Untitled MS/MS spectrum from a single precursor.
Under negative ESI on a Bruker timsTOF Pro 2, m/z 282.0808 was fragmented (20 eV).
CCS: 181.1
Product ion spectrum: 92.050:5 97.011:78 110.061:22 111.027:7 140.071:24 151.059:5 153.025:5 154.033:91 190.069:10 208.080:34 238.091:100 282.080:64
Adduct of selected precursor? [M-H]-. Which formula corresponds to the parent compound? C13H17NO4S. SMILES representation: C1(N(CC(=O)O)C(=O)c2ccc(C)s2)CCOCC1.
